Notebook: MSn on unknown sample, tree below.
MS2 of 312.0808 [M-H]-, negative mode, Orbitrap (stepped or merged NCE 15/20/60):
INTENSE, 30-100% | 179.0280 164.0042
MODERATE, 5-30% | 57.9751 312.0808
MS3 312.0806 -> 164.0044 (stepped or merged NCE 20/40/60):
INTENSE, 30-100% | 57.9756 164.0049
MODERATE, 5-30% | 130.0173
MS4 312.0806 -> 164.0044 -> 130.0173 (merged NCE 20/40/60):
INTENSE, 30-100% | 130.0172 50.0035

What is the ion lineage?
C16H14N3O2S- -(C9H10NO)-> C7H4N2OS- -(H2S)-> C7H2N2O-
Q: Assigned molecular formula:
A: C16H15N3O2S
Q: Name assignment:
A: 1-(6-methoxy-1,3-benzothiazol-2-yl)-3-(3-methylphenyl)urea
Q: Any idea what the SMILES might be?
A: COc1ccc2nc(NC(=O)Nc3cccc(C)c3)sc2c1
